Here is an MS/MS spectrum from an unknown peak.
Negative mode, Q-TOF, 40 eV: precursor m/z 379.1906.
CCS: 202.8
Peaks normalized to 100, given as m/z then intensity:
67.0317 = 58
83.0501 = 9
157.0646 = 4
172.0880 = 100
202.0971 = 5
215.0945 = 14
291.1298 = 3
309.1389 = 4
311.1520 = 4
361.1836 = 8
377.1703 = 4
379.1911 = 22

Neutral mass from [M-H]-: 379.1906 + 1.0073 = 380.1979 Da.
Tolerance 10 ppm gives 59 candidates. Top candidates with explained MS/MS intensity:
C19H29ClN4O2 -0.1 ppm, 94%
C16H32N2O6S -0.6 ppm, 96%
C17H25FN6O3 +1.7 ppm, 96%
C20H24N6O2 +4.7 ppm, 98%
C16H29FN2O7 +5.3 ppm, 95%
Fragment-based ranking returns C20H24N6O2; error = +4.7 ppm, RDBE = 12.
Main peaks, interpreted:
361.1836 C20H21N6O-, loss of water (H2O)
215.0945 C11H11N4O-, loss of C9H12N2O
172.0880 C10H10N3-, loss of C10H13N3O2
83.0501 C5H7O-, loss of C15H16N6O
67.0317 C3H3N2-, loss of C17H20N4O2
Bond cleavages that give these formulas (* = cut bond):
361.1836 *C1CC(Cn2cccn2)CC1NC(=O)c1ccc2c(N(C)C)ncnc2c1
215.0945 *NC(=O)c1ccc2c(N(C)C)ncnc2c1
172.0880 *c1ccc2c(N(C)C)ncnc2c1
83.0501 *C1CC(*)C(O)C1
Solution: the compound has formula C20H24N6O2 and SMILES CN(C)c1ncnc2cc(C(=O)NC3CC(Cn4cccn4)CC3O)ccc12.
